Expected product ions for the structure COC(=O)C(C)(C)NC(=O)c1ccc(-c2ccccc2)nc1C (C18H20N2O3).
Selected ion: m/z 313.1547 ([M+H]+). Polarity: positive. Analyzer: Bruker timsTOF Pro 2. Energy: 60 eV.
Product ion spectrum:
196.0762  123
170.0936  45
168.0814  1000
167.0736  603
153.0579  61
151.0547  43
141.0705  712
128.0620  51
115.0548  255
104.0500  67
Ion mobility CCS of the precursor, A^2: 181.6
